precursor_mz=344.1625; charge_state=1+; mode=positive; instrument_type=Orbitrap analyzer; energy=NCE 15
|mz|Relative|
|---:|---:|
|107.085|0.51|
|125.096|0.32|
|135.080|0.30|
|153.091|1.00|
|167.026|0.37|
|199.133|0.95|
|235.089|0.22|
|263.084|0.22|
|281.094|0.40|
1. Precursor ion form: [M+NH4]+
2. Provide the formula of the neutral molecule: C17H23ClO4
3. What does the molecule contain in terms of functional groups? ester, benzene ring, aryl chloride, epoxide
4. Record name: Etomoxir
5. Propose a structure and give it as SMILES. CCOC(=O)C1(CCCCCCOc2ccc(Cl)cc2)CO1
